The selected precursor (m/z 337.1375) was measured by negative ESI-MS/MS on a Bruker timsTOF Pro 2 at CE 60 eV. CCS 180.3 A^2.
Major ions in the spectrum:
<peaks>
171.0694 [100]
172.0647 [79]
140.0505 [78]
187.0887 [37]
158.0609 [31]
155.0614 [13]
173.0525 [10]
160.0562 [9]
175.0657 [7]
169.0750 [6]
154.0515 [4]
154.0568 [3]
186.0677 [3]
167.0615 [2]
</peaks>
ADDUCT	[M-H]-
NEUTRAL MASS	338.1442
PRECURSOR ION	C17H19F2N2O3-
FRAGMENTS	175.0657 C10H8FN2-, 173.0525 C10H6FN2-, 172.0647 C10H8N2O-, 171.0694 C11H9NO-, 160.0562 C10H7FN-, 158.0609 C10H8NO-, 155.0614 C10H7N2-, 140.0505 C10H6N-
FORMULA	C17H20F2N2O3
RDBE	8
SMILES	Cc1cc(NCC2(O)CCOCC2)c2cc(OC(F)F)ccc2n1
